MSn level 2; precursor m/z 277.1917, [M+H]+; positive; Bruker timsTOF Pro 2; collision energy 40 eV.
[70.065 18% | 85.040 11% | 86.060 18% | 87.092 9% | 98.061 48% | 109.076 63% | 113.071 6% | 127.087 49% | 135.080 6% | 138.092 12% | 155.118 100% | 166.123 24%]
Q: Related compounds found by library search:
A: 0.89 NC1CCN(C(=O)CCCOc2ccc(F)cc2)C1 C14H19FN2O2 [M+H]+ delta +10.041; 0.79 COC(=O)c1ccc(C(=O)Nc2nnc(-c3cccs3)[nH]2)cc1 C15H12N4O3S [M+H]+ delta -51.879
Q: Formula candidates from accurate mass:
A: C16H24N2O2 (+2.3 ppm), C14H29O3P (-3.6 ppm), C15H29ClO2 (-4.3 ppm); 8 CHNOPSFCl formulas within 10 ppm
Q: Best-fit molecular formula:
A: C16H24N2O2
Q: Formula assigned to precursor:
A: C16H25N2O2+
Q: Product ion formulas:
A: 155.118 C8H15N2O+; 138.092 C8H12NO+; 127.087 C6H11N2O+; 109.076 C6H9N2+; 98.061 C5H8NO+; 86.060 C4H8NO+; 85.040 C3H5N2O+; 70.065 C4H8N+
Q: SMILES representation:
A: Cc1ccc(OCCCC(=O)N2CCC(N)C2)cc1C
Q: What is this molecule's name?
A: 1-(3-aminopyrrolidin-1-yl)-4-(3,4-dimethylphenoxy)butan-1-one
